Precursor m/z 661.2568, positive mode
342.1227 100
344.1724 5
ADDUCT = [2M+Na]+
NEUTRAL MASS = 319.1332
FORMULA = C16H18FN3O3
RDBE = 9
INSTRUMENT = Bruker timsTOF Pro 2
COLLISION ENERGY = 60 eV
CCS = 244.9
